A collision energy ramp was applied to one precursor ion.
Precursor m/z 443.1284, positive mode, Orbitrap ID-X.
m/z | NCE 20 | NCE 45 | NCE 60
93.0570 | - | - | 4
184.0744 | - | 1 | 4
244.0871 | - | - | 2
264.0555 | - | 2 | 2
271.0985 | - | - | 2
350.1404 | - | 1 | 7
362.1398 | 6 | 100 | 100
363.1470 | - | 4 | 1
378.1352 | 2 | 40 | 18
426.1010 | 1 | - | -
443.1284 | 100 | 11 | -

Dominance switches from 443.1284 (C23H19N6O2S+) to 362.1398 (C23H16N5+) across the collision energy range.
{"adduct": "[M+H]+", "fragments": "362.1398 C23H16N5+", "formula": "C23H18N6O2S", "class": "Pyrimidines and pyrimidine derivatives", "smiles": "NS(=O)(=O)c1ccc(Nc2nc(-c3cccc(-c4ccccc4)c3)c3[nH]cnc3n2)cc1", "name": "CDK2 inhibitor 73"}
